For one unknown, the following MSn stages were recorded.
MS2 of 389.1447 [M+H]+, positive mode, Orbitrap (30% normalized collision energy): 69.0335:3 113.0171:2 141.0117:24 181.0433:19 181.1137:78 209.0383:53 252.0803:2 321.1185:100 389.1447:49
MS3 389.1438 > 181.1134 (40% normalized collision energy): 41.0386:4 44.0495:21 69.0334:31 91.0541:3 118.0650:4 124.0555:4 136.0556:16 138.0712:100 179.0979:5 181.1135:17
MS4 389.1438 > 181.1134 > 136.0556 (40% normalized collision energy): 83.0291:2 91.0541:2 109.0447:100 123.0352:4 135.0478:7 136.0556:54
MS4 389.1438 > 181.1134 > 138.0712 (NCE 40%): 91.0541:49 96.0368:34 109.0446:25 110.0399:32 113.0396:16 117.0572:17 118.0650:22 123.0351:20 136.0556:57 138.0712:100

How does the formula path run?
C19H22FN4O2S+ -(C9H8N2O2S)-> C10H14FN2+ -(C2H7N)-> C8H7FN+
C19H22FN4O2S+ -(C9H8N2O2S)-> C10H14FN2+ -(C2H5N)-> C8H9FN+
Question: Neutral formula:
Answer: C19H21FN4O2S
Question: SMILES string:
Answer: O=C(Nc1nc(CC(=O)N2CCN(c3ccc(F)cc3)CC2)cs1)C1CC1
